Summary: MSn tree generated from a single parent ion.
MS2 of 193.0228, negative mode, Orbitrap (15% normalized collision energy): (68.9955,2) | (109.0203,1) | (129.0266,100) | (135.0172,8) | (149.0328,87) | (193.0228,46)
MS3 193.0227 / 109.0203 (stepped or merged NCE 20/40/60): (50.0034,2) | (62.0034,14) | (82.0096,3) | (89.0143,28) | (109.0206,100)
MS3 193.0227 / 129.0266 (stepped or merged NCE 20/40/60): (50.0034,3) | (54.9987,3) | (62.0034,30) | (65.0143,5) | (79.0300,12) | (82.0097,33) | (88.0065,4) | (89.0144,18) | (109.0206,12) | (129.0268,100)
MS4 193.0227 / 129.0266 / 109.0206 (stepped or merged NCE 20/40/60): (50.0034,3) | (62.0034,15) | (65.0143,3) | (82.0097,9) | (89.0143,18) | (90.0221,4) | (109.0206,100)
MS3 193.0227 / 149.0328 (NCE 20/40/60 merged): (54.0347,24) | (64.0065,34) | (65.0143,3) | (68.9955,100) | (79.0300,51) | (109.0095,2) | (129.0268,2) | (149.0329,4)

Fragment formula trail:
C6H4F3N2O2-, minus CH2F2O2 gives C5H2FN2-
C6H4F3N2O2-, minus CHFO2 gives C5H3F2N2-, minus FH gives C5H2FN2-
C6H4F3N2O2-, minus CO2 gives C5H4F3N2-
Which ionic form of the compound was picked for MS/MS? [M-H]-
Elemental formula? C6H5F3N2O2
Inferred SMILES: O=C(O)Cn1ccc(C(F)(F)F)n1
